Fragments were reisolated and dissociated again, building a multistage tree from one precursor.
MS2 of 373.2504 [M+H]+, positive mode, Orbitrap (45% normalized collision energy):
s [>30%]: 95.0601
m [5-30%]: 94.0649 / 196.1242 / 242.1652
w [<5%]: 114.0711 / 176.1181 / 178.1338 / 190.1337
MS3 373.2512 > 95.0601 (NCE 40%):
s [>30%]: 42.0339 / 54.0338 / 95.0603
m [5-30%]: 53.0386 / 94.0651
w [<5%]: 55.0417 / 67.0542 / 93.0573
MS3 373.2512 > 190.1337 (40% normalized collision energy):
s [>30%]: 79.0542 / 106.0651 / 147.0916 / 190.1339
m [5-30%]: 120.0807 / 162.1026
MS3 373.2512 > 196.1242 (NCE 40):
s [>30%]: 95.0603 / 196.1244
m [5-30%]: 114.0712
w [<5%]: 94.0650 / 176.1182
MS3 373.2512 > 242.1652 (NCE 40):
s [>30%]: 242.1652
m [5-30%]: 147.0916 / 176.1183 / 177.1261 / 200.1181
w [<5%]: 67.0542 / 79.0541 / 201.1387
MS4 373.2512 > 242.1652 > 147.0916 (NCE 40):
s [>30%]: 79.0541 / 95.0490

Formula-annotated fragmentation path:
C20H30FN6+ -(C15H23FN4)-> C5H7N2+
C20H30FN6+ -(C9H14FN3)-> C11H16N3+
C20H30FN6+ -(C10H15N3)-> C10H15FN3+
C20H30FN6+ -(C5H10FN3)-> C15H20N3+ -(C6H9N)-> C9H11N2+
FORMULA	C20H29FN6
SMILES	Cc1nc2c(c(N(C)CC3CC(F)CN3Cc3nccn3C)n1)CCCC2
